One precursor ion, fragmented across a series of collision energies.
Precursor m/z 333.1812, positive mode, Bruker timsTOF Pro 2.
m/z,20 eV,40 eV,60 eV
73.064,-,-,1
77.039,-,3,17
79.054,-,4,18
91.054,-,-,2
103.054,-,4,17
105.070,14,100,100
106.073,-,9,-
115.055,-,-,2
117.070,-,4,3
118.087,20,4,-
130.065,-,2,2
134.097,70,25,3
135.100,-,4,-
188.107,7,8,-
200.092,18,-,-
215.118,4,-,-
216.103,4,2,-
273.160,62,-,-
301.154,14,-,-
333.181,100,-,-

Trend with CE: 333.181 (C18H25N2O4+) dominant early, 105.070 (C8H9+) dominant late.
Ion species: [M+H]+. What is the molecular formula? C18H24N2O4. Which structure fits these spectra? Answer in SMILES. COC(=O)C(C)(C)NC(=O)C1CC(=O)N(CCc2ccccc2)C1.
